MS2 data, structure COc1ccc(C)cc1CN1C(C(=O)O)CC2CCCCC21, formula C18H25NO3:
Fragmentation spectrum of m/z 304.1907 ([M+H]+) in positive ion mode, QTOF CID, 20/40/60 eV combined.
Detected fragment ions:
77.0395:15[C6H5+] 79.0552:15[C6H7+] 103.0548:12[C8H7+] 105.0705:69[C8H9+] 107.0862:5[C8H11+] 135.0811:100[C9H11O+] 304.1916:32[C18H26NO3+]
CCS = 167.8
